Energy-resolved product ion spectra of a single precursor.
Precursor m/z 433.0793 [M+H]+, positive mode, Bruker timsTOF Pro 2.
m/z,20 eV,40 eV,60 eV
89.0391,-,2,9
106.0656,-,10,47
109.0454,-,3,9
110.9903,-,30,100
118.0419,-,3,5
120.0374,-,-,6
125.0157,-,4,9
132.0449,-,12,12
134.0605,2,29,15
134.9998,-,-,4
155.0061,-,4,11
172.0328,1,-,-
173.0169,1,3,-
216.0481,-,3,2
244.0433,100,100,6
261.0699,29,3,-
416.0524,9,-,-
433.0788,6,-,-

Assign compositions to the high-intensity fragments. 155.0061 C8H5ClF+; 134.0605 C8H8NO+; 132.0449 C8H6NO+; 110.9903 C5H3OS+; 106.0656 C7H8N+
Anyone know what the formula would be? C21H18ClFN2O3S
Deduced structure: O=C(NC(CO)c1ccc(Cl)c(F)c1)c1ccc(CNC(=O)c2cccs2)cc1
